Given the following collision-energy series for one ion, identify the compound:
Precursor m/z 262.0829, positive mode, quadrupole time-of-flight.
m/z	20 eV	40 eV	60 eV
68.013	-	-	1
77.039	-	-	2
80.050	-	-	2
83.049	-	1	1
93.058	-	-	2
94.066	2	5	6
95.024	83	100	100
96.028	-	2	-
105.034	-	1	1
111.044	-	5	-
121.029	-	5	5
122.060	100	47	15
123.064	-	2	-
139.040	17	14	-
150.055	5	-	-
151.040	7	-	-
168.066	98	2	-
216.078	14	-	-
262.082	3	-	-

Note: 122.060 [C7H8NO+] is the top peak at low CE, replaced by 95.024 [C4H3N2O+] once the energy is high.
Adduct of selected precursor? [M+H]+. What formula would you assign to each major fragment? 216.078 C11H10N3O2+, 168.066 C8H10NO3+, 139.040 C7H7O3+, 122.060 C7H8NO+, 95.024 C4H3N2O+. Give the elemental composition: C12H11N3O4. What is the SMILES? O=C(O)C1c2ccoc2CCN1C(=O)c1cn[nH]c1. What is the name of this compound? 5-(1H-pyrazole-4-carbonyl)-4H,5H,6H,7H-furo[3,2-c]pyridine-4-carboxylic acid.
